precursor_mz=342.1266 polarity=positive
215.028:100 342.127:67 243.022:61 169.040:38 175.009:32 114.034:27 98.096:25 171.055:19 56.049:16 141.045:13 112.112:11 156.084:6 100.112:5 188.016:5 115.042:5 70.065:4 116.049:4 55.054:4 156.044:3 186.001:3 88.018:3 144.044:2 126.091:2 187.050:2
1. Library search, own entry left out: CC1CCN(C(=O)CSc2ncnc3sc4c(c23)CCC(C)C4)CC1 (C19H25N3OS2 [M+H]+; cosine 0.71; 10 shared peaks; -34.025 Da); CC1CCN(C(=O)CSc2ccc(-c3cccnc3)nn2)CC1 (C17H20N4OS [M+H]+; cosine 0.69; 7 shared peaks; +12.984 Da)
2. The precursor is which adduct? [M+H]+
3. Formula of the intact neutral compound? C18H19N3O2S
4. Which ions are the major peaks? 243.022 C12H7N2O2S+, 215.028 C11H7N2OS+, 169.040 C10H5N2O+
5. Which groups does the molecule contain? amide; thioether; benzene ring; piperidine; furan; pyrimidine
6. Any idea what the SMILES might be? CC1CCN(C(=O)CSc2ncnc3c2oc2ccccc23)CC1
7. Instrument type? Orbitrap ID-X, MSn scans merged into one pseudo-MS2
8. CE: merged NCE 20/40/45/60
